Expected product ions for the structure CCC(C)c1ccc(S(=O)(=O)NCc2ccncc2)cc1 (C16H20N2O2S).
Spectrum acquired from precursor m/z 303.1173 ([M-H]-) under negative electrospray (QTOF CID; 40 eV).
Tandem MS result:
+++ (> 30 %) | 197.065 133.103 78.036 64.971
++ (5–30 %) | 303.117 273.070 149.099 63.963
+ (≤ 5 %) | 274.078 171.023 149.095
